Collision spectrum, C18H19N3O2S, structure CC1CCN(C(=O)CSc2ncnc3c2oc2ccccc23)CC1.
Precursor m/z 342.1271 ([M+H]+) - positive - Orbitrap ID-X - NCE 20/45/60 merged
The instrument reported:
56.0495;15
98.0963;38
112.1119;17
171.0554;13
175.0087;13
215.0276;72
243.0224;91
342.1266;100
